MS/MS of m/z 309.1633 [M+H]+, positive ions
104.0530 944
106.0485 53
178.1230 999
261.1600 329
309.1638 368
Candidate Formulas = C16H24N2O2S (+0.6 ppm), C11H25ClN6S (+3.3 ppm), C12H24N2O7 (-7.6 ppm), C8H21ClN10O (-9.1 ppm); 27 CHNOPSFCl formulas within 10 ppm
Formula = C16H24N2O2S
Fragments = 261.1600 C15H21N2O2+; 178.1230 C11H16NO+; 104.0530 C4H10NS+
Smiles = c1cccc(CC2CN(C(=O)C(N)CCSC)CCO2)c1
Instrument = Bruker timsTOF Pro 2
Collision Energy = 20 eV
Ccs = 169.6
